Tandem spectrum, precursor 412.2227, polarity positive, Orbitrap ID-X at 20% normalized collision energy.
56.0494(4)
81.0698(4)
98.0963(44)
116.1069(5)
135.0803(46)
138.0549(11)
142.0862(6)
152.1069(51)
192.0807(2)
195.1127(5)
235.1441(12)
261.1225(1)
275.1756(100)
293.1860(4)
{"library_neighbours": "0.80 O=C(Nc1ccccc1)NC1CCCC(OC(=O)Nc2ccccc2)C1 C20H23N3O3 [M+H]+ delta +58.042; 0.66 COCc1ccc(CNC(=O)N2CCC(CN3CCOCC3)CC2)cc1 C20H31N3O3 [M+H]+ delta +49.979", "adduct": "[M+H]+", "formula": "C23H29N3O4", "rdbe": "11", "smiles": "N(CCc1ccc(OC)cc1)C(=O)NC1CCCC(OC(=O)Nc2ccccc2)C1"}
